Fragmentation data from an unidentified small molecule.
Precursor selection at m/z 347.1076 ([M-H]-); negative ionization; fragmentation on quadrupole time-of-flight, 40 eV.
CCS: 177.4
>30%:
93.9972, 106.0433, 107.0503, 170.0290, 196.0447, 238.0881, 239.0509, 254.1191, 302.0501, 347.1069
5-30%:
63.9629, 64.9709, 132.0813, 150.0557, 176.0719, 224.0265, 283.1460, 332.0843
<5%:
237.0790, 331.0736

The [M-H]- assignment implies a neutral mass of 347.1076 + 1.0073 = 348.1149 Da.
Of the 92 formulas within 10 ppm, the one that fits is C17H20N2O4S (+1.4 ppm, RDBE 9).
Fragment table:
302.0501 C15H12NO4S-, loss of C2H7N
254.1191 C16H16NO2-, loss of CH3NO2S
239.0509 C10H11N2O3S-, loss of C7H8O
238.0881 C15H12NO2-, loss of C2H7NO2S
196.0447 C9H10NO2S-, loss of C8H9NO2
170.0290 C7H8NO2S-, loss of C10H11NO2
107.0503 C7H7O-, loss of C10H12N2O3S
106.0433 C7H6O-, loss of C10H13N2O3S
93.9972 CH4NO2S-, loss of C16H15NO2
Which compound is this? 3-hydroxy-4-methyl-N-{1-[3-(methylsulfamoyl)phenyl]ethyl}benzamide, C17H20N2O4S, SMILES CNS(=O)(=O)c1cccc(C(C)NC(=O)c2ccc(C)c(O)c2)c1.
